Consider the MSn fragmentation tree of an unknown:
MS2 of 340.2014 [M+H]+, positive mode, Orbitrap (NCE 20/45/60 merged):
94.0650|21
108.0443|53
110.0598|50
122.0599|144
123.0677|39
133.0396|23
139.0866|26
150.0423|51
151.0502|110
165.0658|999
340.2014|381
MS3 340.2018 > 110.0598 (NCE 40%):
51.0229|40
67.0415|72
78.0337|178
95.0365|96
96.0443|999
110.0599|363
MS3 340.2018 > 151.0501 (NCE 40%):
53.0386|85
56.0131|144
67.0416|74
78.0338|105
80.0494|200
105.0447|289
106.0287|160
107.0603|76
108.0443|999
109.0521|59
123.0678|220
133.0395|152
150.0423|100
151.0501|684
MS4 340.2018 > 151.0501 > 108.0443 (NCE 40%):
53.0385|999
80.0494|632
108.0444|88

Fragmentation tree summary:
C20H26N3O2+ -(C14H18N2O)-> C6H8NO+
C20H26N3O2+ -(C13H19N)-> C7H7N2O2+ -(CHNO)-> C6H6NO+
Q: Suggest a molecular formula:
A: C20H25N3O2
Q: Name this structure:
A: 3-[(6-methoxypyridin-3-yl)methyl]-1-(4-phenylcyclohexyl)urea
Q: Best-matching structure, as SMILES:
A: COc1ccc(CNC(=O)NC2CCC(c3ccccc3)CC2)cn1
